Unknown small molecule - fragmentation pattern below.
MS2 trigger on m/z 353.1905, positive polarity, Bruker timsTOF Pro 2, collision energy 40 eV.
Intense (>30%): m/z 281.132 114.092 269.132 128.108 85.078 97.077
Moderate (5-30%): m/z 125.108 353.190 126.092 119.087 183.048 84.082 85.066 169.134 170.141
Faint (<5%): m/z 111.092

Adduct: [M+H]+
Formula: C18H28N2O3S
Groups: tertiary amine, sulfonamide, benzene ring, piperazine
Smiles: CC(C)c1ccc(S(=O)(=O)N2CCN(C3CCOCC3)CC2)cc1
